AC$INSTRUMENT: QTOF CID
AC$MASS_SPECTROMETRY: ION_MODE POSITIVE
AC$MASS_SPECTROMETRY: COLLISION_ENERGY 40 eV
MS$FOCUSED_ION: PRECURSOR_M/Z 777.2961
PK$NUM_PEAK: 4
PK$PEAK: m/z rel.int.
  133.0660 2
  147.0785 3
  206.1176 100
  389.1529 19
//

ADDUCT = [2M+H]+
FORMULA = C20H24N2O4S
FRAGMENTS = 389.1529 C20H25N2O4S+, 206.1176 C12H16NO2+
GROUPS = amide, benzene ring, thiophene
SMILES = CCC(NC(=O)c1cc2c(s1)CCOC2)c1ccccc1OCC(=O)NC
